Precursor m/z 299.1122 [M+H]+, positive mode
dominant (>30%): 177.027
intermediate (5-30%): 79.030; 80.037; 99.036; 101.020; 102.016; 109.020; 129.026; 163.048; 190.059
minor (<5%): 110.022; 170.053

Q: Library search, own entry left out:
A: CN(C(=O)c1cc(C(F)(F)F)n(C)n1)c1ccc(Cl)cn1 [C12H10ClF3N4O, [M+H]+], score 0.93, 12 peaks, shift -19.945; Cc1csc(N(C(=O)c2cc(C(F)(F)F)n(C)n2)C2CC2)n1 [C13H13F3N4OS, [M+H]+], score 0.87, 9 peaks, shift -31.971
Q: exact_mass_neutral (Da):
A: 298.1041
Q: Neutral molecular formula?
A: C13H13F3N4O
Q: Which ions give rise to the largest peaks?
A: 190.059 C7H7F3N3+; 177.027 C6H4F3N2O+; 170.053 C7H6F2N3+; 129.026 C5H3F2N2+; 80.037 C4H4N2+
Q: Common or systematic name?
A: N,1-dimethyl-N-(6-methylpyridin-2-yl)-5-(trifluoromethyl)-1H-pyrazole-3-carboxamide
Q: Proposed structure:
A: Cc1cccc(N(C)C(=O)c2cc(C(F)(F)F)n(C)n2)n1
Q: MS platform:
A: Bruker timsTOF Pro 2
Q: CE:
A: 60 eV
Q: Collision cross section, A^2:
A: 162.9
